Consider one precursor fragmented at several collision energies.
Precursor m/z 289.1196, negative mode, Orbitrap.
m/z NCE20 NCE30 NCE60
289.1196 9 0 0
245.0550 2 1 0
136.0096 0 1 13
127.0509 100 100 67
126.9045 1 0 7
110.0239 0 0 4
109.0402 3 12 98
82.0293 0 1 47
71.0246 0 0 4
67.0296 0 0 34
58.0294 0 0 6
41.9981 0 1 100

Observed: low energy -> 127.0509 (C5H7N2O2-) base peak; high energy -> 41.9981 (CNO-) base peak.
Determine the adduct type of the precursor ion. [M-H]-. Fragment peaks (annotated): 127.0509 C5H7N2O2-; 109.0402 C5H5N2O-; 82.0293 C4H4NO-; 67.0296 C3H3N2-; 41.9981 CNO-. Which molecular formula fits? C15H18N2O4. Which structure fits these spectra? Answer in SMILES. COc1cccc(CCC(=O)NC2CCC(=O)NC2=O)c1.
